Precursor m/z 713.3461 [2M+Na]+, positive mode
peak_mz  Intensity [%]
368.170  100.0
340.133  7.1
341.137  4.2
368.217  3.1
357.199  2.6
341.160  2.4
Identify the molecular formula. C17H23N5O3
Determine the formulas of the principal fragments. 368.170 C17H23N5NaO3+
Instrument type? Bruker timsTOF Pro 2
Collision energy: 60 eV
CCS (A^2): 251.6
